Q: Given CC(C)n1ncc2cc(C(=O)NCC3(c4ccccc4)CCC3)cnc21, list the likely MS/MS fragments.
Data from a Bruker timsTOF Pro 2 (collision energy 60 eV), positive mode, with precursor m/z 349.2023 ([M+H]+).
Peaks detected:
91.0546 | 0.55 "C7H7+"
115.0547 | 0.13 "C9H7+"
117.0703 | 0.11 "C9H9+"
118.0410 | 0.62 "C6H4N3+"
119.0478 | 0.47
120.0549 | 0.24 "C6H6N3+"
136.0512 | 0.36
146.0363 | 0.53 "C7H4N3O+"
148.0511 | 1.00 "C7H6N3O+"
163.0622 | 0.11 "C7H7N4O+"
279.1244 | 0.10 "C16H15N4O+"
CCS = 190.3
